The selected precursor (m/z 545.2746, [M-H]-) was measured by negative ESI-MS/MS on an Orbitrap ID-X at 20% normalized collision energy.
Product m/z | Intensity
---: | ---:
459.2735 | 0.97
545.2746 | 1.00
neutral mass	546.2829
candidate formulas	C28H48Cl2N2O2S (+1.0 ppm), C21H41F3N6O5S (+1.4 ppm), C18H43ClN10O5S (-1.5 ppm), C30H42O9 (-1.8 ppm), C31H40F2O6 (+4.7 ppm); 139 CHNOPSFCl formulas within 5 ppm
formula	C30H42O9
class	Lipids and lipid-like molecules > Prenol lipids > Triterpenoids
groups	ester, lactone, alcohol, epoxide, steroid-type tetracycle
smiles	CC1(C)C(OC(C)=O)CC(OC(C)=O)C2(C)C1CC(O)C1(C)C2CCC2(C)C(C3=CC(=O)OC3O)CC3OC321
